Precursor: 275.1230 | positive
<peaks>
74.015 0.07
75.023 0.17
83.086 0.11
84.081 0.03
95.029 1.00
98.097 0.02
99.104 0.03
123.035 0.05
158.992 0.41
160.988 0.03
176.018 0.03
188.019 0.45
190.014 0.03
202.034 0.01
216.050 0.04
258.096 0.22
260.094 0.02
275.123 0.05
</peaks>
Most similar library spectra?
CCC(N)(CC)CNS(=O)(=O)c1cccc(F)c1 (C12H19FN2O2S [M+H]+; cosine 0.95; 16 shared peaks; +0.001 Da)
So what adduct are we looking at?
[M+H]+
Write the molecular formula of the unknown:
C12H19FN2O2S
Precursor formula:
C12H20FN2O2S+
Annotate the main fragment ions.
188.019 C7H7FNO2S+, 158.992 C6H4FO2S+, 95.029 C6H4F+
Can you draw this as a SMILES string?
C(C)C(N)(CC)CNS(=O)(=O)c1ccc(F)cc1
MS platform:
Bruker timsTOF Pro 2
CE:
stepped 20/40/60 eV
Collision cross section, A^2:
161.9
